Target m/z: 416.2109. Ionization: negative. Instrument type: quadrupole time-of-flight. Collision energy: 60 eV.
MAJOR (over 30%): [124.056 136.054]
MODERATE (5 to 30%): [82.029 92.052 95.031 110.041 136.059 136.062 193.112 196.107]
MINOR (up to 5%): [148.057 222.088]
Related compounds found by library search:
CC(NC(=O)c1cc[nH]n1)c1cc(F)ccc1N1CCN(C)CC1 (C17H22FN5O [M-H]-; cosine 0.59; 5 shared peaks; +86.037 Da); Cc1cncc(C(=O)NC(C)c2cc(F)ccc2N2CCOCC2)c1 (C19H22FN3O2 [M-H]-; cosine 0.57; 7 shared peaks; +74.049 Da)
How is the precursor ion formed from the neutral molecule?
[M-H]-
Top-ranked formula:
C21H28FN5O3
Determine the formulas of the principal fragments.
196.107 C9H14N3O2-, 136.059 C8H7FN-, 124.056 C7H7FN-, 110.041 C6H5FN-, 95.031 C6H4F-
Substructures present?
imide, aniline nitrogen, urea, benzene ring, piperazine, aryl fluoride
SMILES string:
CC1CN(c2cccc(F)c2)CCN1C(=O)NCC1CCCC12NC(=O)N(C)C2=O
